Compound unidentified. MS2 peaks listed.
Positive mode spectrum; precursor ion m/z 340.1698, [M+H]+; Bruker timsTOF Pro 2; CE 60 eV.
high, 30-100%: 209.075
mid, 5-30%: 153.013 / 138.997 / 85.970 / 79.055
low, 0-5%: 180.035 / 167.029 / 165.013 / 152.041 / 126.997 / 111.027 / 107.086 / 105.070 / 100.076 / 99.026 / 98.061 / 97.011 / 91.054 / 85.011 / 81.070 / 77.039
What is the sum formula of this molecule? C16H25N3O3S. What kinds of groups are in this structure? methoxy, urea, morpholine, thiazole. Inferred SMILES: COCC1CN(C(=O)Nc2nc3c(s2)CCCCCC3)CCO1. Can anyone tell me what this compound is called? N-{4H,5H,6H,7H,8H,9H-cycloocta[d][1,3]thiazol-2-yl}-2-(methoxymethyl)morpholine-4-carboxamide.
